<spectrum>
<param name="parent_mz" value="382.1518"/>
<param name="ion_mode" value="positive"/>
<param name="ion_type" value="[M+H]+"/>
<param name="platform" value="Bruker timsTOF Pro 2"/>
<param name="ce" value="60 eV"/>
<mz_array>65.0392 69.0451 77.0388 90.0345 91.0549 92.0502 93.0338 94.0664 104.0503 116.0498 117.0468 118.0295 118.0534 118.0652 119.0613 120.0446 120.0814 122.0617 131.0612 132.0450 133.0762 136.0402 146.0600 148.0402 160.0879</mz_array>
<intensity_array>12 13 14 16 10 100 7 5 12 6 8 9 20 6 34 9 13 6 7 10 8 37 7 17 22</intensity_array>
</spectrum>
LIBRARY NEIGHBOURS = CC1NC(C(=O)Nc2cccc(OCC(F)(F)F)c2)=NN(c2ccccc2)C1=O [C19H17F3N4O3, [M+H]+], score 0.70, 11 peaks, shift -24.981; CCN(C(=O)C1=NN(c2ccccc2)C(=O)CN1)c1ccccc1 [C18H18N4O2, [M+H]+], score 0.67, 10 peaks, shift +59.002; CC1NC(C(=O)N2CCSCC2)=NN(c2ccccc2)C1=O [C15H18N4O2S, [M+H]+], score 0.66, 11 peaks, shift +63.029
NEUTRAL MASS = 381.1437
FORMULA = C19H19N5O4
FRAGMENTS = 160.0879 C9H10N3+, 148.0402 C8H6NO2+, 136.0402 C7H6NO2+, 119.0613 C7H7N2+, 118.0534 C7H6N2+, 92.0502 C6H6N+, 90.0345 C6H4N+, 77.0388 C6H5+
DIAGNOSTIC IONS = 77.0388 = phenyl
SMILES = CC1NC(C(=O)Nc2cccc(OCC(N)=O)c2)=NN(c2ccccc2)C1=O
